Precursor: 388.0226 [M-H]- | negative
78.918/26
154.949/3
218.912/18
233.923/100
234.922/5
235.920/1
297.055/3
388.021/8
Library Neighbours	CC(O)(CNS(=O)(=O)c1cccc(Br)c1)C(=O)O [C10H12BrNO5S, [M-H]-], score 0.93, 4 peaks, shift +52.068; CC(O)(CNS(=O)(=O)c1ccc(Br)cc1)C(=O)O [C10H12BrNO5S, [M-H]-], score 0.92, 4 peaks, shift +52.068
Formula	C15H20BrNO4S
Diagnostic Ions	78.918 = bromide
Smiles	C1CCCC(NS(=O)(=O)c2cccc(Br)c2)C(C(=O)O)CC1
Instrument	Bruker timsTOF Pro 2
Collision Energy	40 eV
Ccs	188.0
